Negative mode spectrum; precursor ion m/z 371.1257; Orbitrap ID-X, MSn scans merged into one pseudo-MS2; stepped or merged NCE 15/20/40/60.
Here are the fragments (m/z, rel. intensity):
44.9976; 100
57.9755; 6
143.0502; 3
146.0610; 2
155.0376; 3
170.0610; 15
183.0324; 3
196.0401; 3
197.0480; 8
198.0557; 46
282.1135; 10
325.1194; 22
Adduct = [M+HCOO]-
Formula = C18H18N2O4
Smiles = Cn1c(C(=O)NCC2CCCO2)cc2c(=O)oc3ccccc3c21
Name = 1-METHYL-4-OXO-N-[(OXOLAN-2-YL)METHYL]-1H,4H-CHROMENO[4,3-B]PYRROLE-2-CARBOXAMIDE
